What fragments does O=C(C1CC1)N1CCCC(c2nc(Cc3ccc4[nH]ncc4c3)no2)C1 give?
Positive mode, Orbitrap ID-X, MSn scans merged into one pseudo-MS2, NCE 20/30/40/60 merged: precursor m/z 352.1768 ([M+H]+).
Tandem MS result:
51.023 11 C4H3+
69.033 34 C4H5O+
77.039 12 C6H5+
84.081 23 C5H10N+
95.049 19 C6H7O+
112.076 17 C6H10NO+
131.060 100 C8H7N2+
152.107 17 C9H14NO+
173.082 24 C9H9N4+
180.102 26
284.151 23 C15H18N5O+
352.177 24 C19H22N5O2+
